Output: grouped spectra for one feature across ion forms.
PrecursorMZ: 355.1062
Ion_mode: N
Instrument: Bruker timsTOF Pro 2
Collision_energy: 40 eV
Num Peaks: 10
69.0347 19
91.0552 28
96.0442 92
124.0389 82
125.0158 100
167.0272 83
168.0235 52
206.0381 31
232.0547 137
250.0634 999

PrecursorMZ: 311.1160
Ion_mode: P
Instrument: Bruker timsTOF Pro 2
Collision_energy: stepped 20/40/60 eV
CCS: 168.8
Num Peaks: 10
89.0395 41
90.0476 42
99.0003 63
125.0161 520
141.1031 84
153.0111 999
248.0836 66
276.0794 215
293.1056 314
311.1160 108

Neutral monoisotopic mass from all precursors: 310.1080 from 355.1062 as [M+HCOO]-, 310.1087 from 311.1160 as [M+H]+.
formula: C15H19ClN2O3
fragments: from the [M+H]+ precursor, 293.1056 C15H18ClN2O2+, 276.0794 C15H15ClNO2+, 153.0111 C8H6ClO+, 141.1031 C7H13N2O+, 125.0161 C7H6Cl+
smiles: Cc1ccc(Cl)cc1C(=O)N1CCCC(O)(CC(N)=O)C1
name: 2-[1-(5-chloro-2-methylbenzoyl)-3-hydroxypiperidin-3-yl]acetamide
